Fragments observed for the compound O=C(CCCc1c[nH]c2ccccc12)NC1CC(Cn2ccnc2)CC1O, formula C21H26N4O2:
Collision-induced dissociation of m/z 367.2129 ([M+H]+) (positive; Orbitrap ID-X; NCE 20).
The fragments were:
69.045=5 (C3H5N2+); 96.081=8 (C6H10N+); 182.129=7 (C9H16N3O+); 186.091=14 (C12H12NO+); 299.175=23 (C18H23N2O2+); 367.212=100 (C21H27N4O2+)
